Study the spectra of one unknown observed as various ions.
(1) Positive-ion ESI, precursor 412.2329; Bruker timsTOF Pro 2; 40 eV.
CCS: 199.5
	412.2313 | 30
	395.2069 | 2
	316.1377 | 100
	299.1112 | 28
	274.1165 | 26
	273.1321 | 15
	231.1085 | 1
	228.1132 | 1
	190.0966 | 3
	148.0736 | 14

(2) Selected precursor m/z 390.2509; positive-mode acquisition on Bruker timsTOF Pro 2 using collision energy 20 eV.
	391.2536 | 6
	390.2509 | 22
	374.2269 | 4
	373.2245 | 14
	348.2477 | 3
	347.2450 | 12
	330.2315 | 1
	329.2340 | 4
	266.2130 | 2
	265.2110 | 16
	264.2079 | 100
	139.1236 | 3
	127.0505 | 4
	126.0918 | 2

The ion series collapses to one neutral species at 389.2437 from 412.2329 as [M+Na]+, 389.2436 from 390.2509 as [M+H]+.
- Chemical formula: C20H31N5O3
- Fragment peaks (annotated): from the [M+H]+ precursor, 373.2245 C20H29N4O3+, 347.2450 C19H31N4O2+, 329.2340 C19H29N4O+, 264.2079 C15H26N3O+, 127.0505 C5H7N2O2+
- Can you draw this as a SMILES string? C1CCC(Cc2nc(C3CCCCCC3)no2)CN1C(=O)C1(NC(N)=O)CC1
- Identity: (1-{3-[(3-cycloheptyl-1,2,4-oxadiazol-5-yl)methyl]piperidine-1-carbonyl}cyclopropyl)urea
